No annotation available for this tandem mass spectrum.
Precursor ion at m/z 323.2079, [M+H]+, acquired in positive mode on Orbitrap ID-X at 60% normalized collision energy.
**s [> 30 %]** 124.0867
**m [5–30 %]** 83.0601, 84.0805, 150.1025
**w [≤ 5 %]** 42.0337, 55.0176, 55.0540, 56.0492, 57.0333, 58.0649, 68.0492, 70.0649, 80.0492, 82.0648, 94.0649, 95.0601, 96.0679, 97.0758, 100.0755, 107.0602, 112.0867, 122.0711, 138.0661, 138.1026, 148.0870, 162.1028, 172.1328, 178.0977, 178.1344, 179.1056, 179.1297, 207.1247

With [M+H]+ as the ion type, we get M = 323.2079 - 1.0073 = 322.2006.
We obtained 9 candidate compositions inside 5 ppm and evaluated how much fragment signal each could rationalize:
C16H26N4O3 +0.4 ppm, 100%
C14H28F2N4S +1.1 ppm, 84%
C9H26N10OS -1.7 ppm, 85%
C10H27N8O2P +3.6 ppm, 87%
Looks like C16H26N4O3 is the answer: fragments fit, +0.4 ppm, RDBE 6.
Fragments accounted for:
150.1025 C8H12N3+, loss of C8H15NO3
124.0867 C6H10N3+, loss of C10H17NO3
96.0679 C5H8N2+, loss of C11H19N2O3
84.0805 C5H10N+, loss of C11H17N3O3
83.0601 C4H7N2+, loss of C12H20N2O3
80.0492 C5H6N+, loss of C11H21N3O3
56.0492 C3H6N+, loss of C13H21N3O3
Proposed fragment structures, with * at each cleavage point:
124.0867 *CN(*)c1cc(C)nn1C
96.0679 *c1cc(C)nn1C
Confirmed: Cc1cc(N2CCC(N3CC(CO)OC(C)(C)C3)C2=O)n(C)n1 (C16H26N4O3).
